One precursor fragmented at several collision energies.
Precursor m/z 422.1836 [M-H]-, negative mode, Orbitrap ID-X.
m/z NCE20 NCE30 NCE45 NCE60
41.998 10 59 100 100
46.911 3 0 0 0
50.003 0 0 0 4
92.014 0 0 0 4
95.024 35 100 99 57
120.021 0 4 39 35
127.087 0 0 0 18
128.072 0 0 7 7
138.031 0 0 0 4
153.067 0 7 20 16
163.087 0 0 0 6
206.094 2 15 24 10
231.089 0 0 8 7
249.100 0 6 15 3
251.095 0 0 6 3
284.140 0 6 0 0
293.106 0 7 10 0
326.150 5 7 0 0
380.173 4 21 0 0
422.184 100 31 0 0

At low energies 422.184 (C22H24N5O4-) dominates the spectrum; 41.998 (CNO-) does so at high energies.
Which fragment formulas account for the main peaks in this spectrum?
380.173 C20H22N5O3-; 249.100 C11H13N4O3-; 206.094 C10H12N3O2-; 153.067 C7H9N2O2-; 127.087 C6H11N2O-; 120.021 C5H2N3O-; 95.024 C4H3N2O-; 41.998 CNO-
Empirical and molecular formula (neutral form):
C22H25N5O4
Annotated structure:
O=c1ccc(C(=O)N2CCCCC2C(=O)NC2CCN(C(C)=O)c3ccccc32)n[nH]1
